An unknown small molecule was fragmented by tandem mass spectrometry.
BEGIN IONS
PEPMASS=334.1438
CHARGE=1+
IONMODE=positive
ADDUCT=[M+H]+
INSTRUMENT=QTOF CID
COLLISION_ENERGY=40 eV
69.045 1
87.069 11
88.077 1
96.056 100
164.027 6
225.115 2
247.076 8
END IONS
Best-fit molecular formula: C16H20ClN5O
Give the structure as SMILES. CN(C)C(=O)CC1CN(Cc2cnn(C)n2)c2ccc(Cl)cc21
